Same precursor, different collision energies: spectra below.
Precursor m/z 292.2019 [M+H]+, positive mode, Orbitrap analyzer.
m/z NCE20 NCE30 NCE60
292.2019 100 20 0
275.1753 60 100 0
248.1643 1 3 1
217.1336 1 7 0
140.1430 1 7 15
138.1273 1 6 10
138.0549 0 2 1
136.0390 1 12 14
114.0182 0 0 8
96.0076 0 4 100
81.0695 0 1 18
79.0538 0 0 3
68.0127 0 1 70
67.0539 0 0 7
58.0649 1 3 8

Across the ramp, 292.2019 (C16H26N3O2+) is the base peak at the low end and 96.0076 (C4H2NO2+) at the high end.
FRAGMENTS	275.1753 C16H23N2O2+; 140.1430 C9H18N+; 136.0390 C7H6NO2+; 96.0076 C4H2NO2+; 81.0695 C6H9+; 68.0127 C3H2NO+
FORMULA	C16H25N3O2
SMILES	CC(C)(N)c1nocc1C(=O)N1CCC2(CCCCC2)C1
